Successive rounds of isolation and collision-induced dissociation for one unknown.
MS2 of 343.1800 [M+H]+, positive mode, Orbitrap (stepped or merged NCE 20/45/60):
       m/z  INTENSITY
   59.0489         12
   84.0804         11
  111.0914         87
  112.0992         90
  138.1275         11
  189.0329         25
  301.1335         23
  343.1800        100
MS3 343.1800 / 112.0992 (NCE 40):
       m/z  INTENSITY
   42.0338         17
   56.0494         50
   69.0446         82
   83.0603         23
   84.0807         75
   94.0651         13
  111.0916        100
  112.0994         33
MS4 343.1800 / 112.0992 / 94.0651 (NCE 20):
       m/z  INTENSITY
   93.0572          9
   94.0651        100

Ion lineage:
C15H27N4O3S+, minus C9H15N2O3S gives C6H12N2+, minus H4N gives C6H8N+
1. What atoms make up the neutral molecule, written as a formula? C15H26N4O3S
2. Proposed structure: c1nn(CCOC)cc1S(=O)(=O)N1CC(N2CCCC2)CC1C
